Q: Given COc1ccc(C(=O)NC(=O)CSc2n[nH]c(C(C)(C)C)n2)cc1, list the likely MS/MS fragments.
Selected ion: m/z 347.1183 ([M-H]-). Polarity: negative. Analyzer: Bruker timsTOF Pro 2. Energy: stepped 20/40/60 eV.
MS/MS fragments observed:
150.056	34
155.052	39
156.060	142
168.060	267
196.056	999
